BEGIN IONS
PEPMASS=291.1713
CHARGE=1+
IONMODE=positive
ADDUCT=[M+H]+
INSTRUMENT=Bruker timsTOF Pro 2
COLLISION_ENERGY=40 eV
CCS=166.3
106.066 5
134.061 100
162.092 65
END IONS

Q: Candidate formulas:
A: C16H22N2O3 (+3.4 ppm), C16H22F4 (-6.0 ppm), C9H19FN8O2 (+8.7 ppm), C11H20F2N6O (-9.1 ppm); 16 CHNOPSFCl formulas within 10 ppm
Q: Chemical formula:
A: C16H22N2O3
Q: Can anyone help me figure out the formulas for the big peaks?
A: 162.092 C10H12NO+, 134.061 C8H8NO+, 106.066 C7H8N+
Q: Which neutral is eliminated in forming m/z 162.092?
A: C6H11NO2
Q: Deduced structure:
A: O=C(NC1CCCOC1c1ccncc1)C1CCCOC1
Q: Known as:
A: N-[(2R,3S)-2-(pyridin-4-yl)oxan-3-yl]oxane-3-carboxamide
